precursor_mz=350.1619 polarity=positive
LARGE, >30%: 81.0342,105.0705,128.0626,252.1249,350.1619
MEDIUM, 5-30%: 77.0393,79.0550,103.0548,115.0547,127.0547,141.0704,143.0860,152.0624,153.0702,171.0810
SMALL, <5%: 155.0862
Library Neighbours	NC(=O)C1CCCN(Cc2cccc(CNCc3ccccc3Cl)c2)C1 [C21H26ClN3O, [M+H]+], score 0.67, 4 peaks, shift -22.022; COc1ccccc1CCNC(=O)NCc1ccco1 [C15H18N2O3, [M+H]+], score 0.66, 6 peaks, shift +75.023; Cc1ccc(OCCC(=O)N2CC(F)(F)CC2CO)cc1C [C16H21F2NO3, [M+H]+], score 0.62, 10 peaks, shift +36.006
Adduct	[M+H]+
Neutral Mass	349.1539
Candidate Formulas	C14H22F3N5S (-0.5 ppm), C19H19N5O2 (+2.1 ppm), C13H26F3NO4S (+3.3 ppm); 55 CHNOPSFCl formulas within 10 ppm
Formula	C19H19N5O2
Diagnostic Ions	77.0393 = phenyl
Groups	benzene ring; furan; pyrazole; pyrimidine
Smiles	Cn1ncc2c(NCc3cccc(COCc4ccco4)c3)ncnc21
Instrument	Bruker timsTOF Pro 2
Collision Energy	20/40/60 eV combined
Ccs	181.8
